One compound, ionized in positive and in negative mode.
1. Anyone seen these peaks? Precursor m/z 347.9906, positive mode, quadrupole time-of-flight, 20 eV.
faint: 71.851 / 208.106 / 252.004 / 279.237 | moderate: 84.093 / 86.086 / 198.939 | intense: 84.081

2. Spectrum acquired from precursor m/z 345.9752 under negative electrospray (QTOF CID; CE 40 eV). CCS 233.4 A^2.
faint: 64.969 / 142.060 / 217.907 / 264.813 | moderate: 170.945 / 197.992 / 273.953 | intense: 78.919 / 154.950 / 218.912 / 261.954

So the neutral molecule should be 346.9833 from 347.9906 as [M+H]+; 346.9825 from 345.9752 as [M-H]-.
FORMULA: C12H14BrNO4S
FRAGMENTS: from the [M-H]- precursor, 273.953 C9H9BrNO2S-; 261.954 C8H9BrNO2S-; 218.912 C6H4BrO2S-; 154.950 C6H4Br-; 78.919 Br-
NAME: 3-bromo-4-[cyclopropyl(ethyl)sulfamoyl]benzoic acid
SMILES: CCN(C1CC1)S(=O)(=O)c1ccc(C(=O)O)cc1Br
